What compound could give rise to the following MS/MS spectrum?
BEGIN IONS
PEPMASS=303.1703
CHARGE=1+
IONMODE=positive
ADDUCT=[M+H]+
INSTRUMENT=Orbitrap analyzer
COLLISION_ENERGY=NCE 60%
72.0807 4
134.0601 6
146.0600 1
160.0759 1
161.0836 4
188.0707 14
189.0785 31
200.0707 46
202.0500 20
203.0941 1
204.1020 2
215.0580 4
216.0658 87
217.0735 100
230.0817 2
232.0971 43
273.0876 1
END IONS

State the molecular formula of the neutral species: C17H22N2O3. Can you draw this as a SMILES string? COc1ccc(OC)c2c(=O)c(CN3CCCC3)c(C)[nH]c12. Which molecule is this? 5,8-dimethoxy-2-methyl-3-(1-pyrrolidinylmethyl)-4-quinolinol.
